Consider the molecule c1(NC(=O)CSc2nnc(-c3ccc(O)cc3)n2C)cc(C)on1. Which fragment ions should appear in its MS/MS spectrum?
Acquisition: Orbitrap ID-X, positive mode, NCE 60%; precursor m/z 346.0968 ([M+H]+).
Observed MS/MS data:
STRONG, > 30 % at m/z 119.049; 121.028; 134.060.
MEDIUM, 5–30 % at m/z 54.034 [C3H4N+]; 91.054; 119.037; 120.044; 147.055; 175.050; 206.039 [C9H8N3OS+]; 220.054 [C10H10N3OS+]; 248.049 [C11H10N3O2S+].
